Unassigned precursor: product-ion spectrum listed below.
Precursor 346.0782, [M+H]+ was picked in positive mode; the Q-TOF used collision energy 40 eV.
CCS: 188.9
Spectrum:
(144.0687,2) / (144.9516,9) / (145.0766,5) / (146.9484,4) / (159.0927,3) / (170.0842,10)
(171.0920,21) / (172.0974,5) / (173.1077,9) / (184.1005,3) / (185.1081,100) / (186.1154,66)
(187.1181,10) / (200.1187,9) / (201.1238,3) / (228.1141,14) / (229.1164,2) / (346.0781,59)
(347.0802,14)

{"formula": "C17H16ClN3OS", "rdbe": "11", "smiles": "Cn1c(C2CC2)nc2cc(CNC(=O)c3ccc(Cl)s3)ccc21"}
